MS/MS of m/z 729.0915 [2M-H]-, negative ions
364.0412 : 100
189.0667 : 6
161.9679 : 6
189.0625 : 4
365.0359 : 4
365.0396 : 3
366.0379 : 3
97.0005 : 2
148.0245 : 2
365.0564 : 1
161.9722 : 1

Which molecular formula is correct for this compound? C13H14F3N3O2S2. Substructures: sulfonamide; thiophene; imidazole; trifluoromethyl. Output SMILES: FC(F)(F)c1cn2c(n1)CCC(CNS(=O)(=O)c1cccs1)C2. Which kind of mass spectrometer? Bruker timsTOF Pro 2. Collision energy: 60 eV. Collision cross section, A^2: 250.7.
